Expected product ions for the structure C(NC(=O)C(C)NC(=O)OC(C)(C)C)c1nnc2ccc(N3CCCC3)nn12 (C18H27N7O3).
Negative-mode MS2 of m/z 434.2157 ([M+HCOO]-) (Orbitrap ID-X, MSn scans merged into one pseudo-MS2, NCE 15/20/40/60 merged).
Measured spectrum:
314.1370 (976)[C14H16N7O2-] 121.0407 (21) 44.9977 (999)[CHO2-] 41.9983 (490)[CNO-]
